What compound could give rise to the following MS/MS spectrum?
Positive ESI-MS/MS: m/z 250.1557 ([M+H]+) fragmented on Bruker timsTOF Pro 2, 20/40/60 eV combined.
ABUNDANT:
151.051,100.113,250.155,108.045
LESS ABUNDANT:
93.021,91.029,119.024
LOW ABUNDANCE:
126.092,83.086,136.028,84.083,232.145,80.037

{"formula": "C13H19N3O2", "groups": "methoxy; urea; pyridine; piperidine", "smiles": "COc1cccc(NC(=O)N2CCC(C)CC2)n1"}
